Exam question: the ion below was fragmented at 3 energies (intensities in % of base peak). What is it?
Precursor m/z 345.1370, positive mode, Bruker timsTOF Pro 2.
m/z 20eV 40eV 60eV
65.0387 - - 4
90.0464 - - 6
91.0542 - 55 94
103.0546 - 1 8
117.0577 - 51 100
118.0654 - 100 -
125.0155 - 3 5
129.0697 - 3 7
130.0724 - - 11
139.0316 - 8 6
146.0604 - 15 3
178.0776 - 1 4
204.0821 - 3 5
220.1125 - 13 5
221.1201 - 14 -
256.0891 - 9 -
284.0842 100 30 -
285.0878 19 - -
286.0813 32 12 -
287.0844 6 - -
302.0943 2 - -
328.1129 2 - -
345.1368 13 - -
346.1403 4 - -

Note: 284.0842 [C17H15ClNO+] is the top peak at low CE, replaced by 117.0577 [C8H7N+] once the energy is high.
1. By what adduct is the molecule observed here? [M+H]+
2. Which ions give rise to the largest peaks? 284.0842 C17H15ClNO+, 221.1201 C16H15N+, 220.1125 C16H14N+, 146.0604 C9H8NO+, 118.0654 C8H8N+, 117.0577 C8H7N+, 91.0542 C7H7+
3. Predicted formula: C19H21ClN2O2
4. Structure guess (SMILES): O=C(NCCO)c1cccc(NC2CC(c3ccccc3Cl)C2)c1
